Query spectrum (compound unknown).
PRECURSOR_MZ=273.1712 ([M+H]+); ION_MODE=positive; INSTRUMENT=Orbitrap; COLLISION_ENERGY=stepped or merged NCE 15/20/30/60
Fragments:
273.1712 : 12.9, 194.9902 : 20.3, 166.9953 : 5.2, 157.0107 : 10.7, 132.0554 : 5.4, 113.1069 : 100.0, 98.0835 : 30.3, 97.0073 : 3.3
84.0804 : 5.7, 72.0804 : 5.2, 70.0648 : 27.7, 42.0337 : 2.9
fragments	113.1069 C6H13N2+; 98.0835 C5H10N2+; 70.0648 C4H8N+
formula	C15H20N4O
rdbe	8
groups	secondary amine; tertiary amine; benzene ring; piperazine
smiles	CC1CN(Cc2nc(Cc3ccccc3)no2)CCN1
